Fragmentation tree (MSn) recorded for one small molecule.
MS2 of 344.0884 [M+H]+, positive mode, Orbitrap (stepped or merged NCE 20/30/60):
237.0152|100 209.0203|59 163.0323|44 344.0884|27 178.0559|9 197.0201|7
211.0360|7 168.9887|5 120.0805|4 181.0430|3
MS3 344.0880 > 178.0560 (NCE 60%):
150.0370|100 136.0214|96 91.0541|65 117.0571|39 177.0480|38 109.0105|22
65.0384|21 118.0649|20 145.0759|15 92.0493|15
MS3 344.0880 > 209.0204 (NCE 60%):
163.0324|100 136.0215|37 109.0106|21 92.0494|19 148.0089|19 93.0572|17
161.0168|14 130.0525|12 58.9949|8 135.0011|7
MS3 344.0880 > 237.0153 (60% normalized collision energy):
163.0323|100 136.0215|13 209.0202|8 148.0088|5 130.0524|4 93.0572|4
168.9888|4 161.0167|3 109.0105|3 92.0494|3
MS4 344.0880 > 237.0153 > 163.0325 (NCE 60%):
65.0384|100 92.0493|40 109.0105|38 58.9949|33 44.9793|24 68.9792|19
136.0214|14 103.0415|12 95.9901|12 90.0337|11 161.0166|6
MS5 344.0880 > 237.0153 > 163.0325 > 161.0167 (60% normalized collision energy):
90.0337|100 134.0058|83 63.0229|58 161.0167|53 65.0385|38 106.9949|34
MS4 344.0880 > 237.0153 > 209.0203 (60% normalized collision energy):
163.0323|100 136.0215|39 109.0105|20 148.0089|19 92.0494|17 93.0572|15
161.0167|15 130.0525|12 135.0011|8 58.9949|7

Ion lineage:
C17H18N3OS2+ -(C8H9NO)-> C9H9N2S2+
C17H18N3OS2+ -(C7H9N)-> C10H9N2OS2+ -(C2H2OS)-> C8H7N2S+ -(H2)-> C8H5N2S+
C17H18N3OS2+ -(C7H9N)-> C10H9N2OS2+ -(CO)-> C9H9N2S2+
Q: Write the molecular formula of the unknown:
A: C17H17N3OS2
Q: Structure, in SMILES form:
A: Cc1ccccc1NC(=O)CSc1ncnc2sc(C)c(C)c12
